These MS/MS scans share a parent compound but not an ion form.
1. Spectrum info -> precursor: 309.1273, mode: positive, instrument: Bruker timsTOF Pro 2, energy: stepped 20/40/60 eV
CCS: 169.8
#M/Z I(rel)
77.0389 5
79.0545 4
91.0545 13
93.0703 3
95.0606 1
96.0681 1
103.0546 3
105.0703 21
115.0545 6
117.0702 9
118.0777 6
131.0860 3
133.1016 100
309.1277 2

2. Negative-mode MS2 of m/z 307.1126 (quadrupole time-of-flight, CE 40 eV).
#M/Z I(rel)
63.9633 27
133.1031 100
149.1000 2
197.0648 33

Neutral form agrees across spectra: 308.1200 from 309.1273 as [M+H]+, 308.1199 from 307.1126 as [M-H]-.
{"formula": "C15H20N2O3S", "fragments": "from the [M+H]+ precursor, 133.1016 C10H13+, 118.0777 C9H10+, 117.0702 C9H9+, 115.0545 C9H7+, 77.0389 C6H5+", "smiles": "Cc1cc(C)c(C)c(S(=O)(=O)Nc2c(C)noc2C)c1C"}
